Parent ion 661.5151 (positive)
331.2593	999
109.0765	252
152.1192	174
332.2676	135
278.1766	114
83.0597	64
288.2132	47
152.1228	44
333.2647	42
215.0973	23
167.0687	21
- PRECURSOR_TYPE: [2M+H]+
- Empirical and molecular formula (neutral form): C18H30N6
- MS2 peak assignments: 331.2593 C18H31N6+, 152.1192 C8H14N3+, 109.0765 C6H9N2+
- Translate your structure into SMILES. CCn1cc(CN(C)CC2CCCN(C)C2c2cncn2C)cn1
- Instrument: Bruker timsTOF Pro 2
- CE: stepped 20/40/60 eV
